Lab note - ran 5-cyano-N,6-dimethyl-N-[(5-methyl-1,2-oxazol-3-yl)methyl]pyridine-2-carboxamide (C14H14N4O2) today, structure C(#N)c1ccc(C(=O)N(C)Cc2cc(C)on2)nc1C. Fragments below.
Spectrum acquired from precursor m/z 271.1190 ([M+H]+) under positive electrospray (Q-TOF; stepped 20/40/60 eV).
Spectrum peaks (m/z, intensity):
30-100%	188.0828,145.0404,117.0454
5-30%	271.1198,135.0559,90.0343
CCS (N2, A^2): 161.8
